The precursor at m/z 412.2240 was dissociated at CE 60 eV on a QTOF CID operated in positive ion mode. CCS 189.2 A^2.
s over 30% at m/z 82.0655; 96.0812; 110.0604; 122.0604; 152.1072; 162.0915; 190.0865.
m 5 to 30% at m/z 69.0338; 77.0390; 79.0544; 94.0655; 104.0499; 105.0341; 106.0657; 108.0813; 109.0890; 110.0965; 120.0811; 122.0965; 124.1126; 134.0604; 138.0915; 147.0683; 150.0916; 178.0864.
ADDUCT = [M+H]+
FORMULA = C23H29N3O4
SMILES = O=C(COc1cccc(N2CCCC2=O)c1)N1CCC2C(CCC(=O)N2C2CC2)C1
